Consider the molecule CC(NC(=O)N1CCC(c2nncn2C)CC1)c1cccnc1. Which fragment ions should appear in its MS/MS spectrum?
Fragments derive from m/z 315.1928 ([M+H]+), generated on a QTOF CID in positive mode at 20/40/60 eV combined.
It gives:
{"msms": {"82.067": 0.04, "84.057": 0.02, "106.066": 0.11, "108.059": 0.03, "122.072": 0.09, "123.080": 0.09, "134.072": 0.03, "136.088": 0.03, "149.073": 0.08, "150.104": 0.25, "167.130": 0.25, "193.109": 1.00, "210.136": 0.12, "315.193": 0.55}}
CCS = 169.4
